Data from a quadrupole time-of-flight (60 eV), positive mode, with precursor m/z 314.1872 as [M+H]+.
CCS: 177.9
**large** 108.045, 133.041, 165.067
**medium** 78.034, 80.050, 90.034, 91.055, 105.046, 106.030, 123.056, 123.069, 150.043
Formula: C18H23N3O2. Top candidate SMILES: COc1ccc(CNC(=O)NC(c2ccccc2)C(C)C)cn1.
